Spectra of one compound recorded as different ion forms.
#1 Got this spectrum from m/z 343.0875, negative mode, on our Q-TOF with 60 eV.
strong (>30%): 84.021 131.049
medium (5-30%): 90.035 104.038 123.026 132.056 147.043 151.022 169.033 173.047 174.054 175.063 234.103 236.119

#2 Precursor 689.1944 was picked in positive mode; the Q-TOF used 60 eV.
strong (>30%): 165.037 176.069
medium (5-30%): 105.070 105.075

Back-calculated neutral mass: 344.0948 from 343.0875 as [M-H]-, 344.0936 from 689.1944 as [2M+H]+.
{"formula": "C16H16N4O3S", "fragments": "from the [2M+H]+ precursor, 105.070 C8H9+", "smiles": "Cc1ccc(C)c(S(=O)(=O)Nc2cccc(-n3cn[nH]c3=O)c2)c1"}
